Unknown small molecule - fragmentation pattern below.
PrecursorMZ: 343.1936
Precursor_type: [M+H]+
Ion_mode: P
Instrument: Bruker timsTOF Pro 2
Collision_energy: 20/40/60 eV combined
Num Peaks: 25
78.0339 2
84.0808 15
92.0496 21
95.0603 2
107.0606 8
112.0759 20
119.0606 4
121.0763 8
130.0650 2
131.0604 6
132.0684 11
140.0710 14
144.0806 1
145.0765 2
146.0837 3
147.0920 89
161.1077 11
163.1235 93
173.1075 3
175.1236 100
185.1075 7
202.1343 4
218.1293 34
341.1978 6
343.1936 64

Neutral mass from [M+H]+: 343.1936 - 1.0073 = 342.1863 Da.
Accurate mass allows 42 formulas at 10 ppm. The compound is C19H23FN4O (+2.1 ppm, 10 rings plus double bonds).
Going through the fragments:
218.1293 C12H16N3O+, loss of C7H8FN
163.1235 C10H15N2+, loss of C9H9FN2O
161.1077 C10H13N2+, loss of C9H11FN2O
147.0920 C9H11N2+, loss of C10H13FN2O
132.0684 C8H8N2+, loss of C11H16FN2O
92.0496 C6H6N+, loss of C13H18FN3O
84.0808 C5H10N+, loss of C14H14FN3O; tetrahydropyridinium (piperidine type)
On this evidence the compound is 3-[(2-fluorophenyl)methyl]-1-{[2-(piperidin-1-yl)pyridin-3-yl]methyl}urea (C19H23FN4O), SMILES O=C(NCc1ccccc1F)NCc1cccnc1N1CCCCC1.
